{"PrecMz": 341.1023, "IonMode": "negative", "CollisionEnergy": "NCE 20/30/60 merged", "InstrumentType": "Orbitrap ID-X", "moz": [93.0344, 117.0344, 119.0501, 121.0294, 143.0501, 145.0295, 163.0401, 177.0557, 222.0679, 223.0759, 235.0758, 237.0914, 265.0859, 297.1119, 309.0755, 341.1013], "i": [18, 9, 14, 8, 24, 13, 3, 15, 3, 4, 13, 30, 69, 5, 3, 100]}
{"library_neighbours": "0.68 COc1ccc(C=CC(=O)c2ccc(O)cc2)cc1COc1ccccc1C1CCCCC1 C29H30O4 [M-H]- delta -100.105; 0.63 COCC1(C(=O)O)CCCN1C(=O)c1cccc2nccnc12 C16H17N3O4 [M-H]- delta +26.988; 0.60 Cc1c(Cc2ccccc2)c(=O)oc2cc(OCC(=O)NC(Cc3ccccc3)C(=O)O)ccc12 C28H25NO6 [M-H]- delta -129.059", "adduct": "[M-H]-", "neutral_mass": "342.1103", "candidate_formulas": "C13H19FN6S2 (-0.3 ppm), C14H19ClN4O4 (+0.3 ppm), C13H27O4PS2 (+2.2 ppm), C19H18O6 (-2.2 ppm), C10H20FN4O6P (-2.6 ppm); 43 CHNOPSFCl formulas within 5 ppm", "formula": "C19H18O6", "fragments": "265.0859 C17H13O3-; 237.0914 C16H13O2-; 177.0557 C10H9O3-; 143.0501 C10H7O-; 93.0344 C6H5O-", "groups": "carboxylic acid; ester; phenol; methoxy; benzene ring", "smiles": "COC(=O)C1C(c2ccc(O)cc2)C(C(=O)O)C1c1ccc(O)cc1"}
